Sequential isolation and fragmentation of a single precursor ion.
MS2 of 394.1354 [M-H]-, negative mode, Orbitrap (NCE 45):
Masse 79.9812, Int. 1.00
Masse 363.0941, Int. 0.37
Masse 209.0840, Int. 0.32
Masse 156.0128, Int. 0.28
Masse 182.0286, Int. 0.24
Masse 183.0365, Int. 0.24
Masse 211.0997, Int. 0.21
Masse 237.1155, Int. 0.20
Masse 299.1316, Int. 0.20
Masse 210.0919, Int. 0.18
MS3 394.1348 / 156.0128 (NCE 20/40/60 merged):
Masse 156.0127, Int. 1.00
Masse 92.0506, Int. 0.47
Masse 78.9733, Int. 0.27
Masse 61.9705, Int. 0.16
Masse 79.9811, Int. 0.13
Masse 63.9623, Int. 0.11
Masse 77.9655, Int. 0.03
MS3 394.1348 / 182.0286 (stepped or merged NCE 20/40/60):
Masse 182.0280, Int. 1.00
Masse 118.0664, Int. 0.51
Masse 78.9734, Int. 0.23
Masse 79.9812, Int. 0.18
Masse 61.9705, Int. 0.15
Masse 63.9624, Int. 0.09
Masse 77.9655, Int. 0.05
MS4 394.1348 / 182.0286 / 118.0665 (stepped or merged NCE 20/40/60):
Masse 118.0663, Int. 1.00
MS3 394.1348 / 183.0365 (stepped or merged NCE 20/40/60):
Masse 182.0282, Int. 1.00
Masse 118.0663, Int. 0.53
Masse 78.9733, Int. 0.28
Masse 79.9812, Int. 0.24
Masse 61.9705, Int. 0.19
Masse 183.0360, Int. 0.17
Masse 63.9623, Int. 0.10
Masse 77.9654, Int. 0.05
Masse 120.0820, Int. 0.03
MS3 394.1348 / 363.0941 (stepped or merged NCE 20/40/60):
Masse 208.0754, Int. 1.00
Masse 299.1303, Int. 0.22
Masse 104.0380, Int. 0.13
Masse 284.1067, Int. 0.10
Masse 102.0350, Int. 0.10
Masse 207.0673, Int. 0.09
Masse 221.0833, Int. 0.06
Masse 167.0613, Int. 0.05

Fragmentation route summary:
C20H20N5O2S-, minus C14H14N4 gives C6H6NO2S-
C20H20N5O2S-, minus C12H12N4 gives C8H8NO2S-, minus O2S gives C8H8N-
C20H20N5O2S-, minus C12H11N4 gives C8H9NO2S-
C20H20N5O2S-, minus CH5N gives C19H15N4O2S-
FORMULA	C20H21N5O2S
SMILES	CC(Nc1nc(-c2cccnc2)nc2c1CCC2)c1cccc(S(N)(=O)=O)c1
